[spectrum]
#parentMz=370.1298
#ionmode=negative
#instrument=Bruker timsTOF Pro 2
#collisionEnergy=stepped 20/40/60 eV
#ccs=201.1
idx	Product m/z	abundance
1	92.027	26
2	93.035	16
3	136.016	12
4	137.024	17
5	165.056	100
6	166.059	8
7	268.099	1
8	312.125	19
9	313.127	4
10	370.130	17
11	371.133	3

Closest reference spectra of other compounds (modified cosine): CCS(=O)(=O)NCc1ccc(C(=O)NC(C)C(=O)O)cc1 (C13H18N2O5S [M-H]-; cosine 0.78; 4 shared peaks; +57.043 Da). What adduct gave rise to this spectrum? [M-H]-. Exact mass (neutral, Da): 371.1369. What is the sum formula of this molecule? C20H21NO6. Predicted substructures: ester; amide; benzene ring. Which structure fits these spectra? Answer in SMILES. CCOC(=O)c1ccc(OCC(=O)Nc2ccc3c(c2)OCCCO3)cc1.
